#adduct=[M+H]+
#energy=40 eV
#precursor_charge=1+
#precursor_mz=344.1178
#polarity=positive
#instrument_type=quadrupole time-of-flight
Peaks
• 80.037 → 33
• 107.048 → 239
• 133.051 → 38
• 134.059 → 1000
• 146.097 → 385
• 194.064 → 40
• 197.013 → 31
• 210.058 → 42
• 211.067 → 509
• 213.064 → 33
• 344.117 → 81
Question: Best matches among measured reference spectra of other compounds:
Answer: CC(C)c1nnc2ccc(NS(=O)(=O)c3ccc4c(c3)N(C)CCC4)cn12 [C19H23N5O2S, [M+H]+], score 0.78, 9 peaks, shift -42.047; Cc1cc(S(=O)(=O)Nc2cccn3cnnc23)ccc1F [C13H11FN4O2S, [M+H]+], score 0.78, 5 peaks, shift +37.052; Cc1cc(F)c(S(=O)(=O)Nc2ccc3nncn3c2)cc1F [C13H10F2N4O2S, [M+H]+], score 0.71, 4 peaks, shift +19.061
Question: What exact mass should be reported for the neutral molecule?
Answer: 343.1103
Question: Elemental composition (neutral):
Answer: C16H17N5O2S
Question: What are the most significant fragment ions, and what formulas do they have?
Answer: 210.058 C10H12NO2S+; 197.013 C6H5N4O2S+; 194.064 C10H12NOS+; 146.097 C10H12N+; 133.051 C6H5N4+
Question: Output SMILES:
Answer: CN1CCCc2ccc(S(=O)(=O)Nc3ccc4nncn4c3)cc21
